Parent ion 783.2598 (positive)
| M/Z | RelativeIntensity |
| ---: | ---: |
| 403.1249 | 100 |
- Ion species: [2M+Na]+
- Anyone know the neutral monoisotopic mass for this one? 380.1348
- Which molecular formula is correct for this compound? C19H19F3N2O3
- Which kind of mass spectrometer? Bruker timsTOF Pro 2
- Collision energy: 40 eV
- CCS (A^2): 263.8
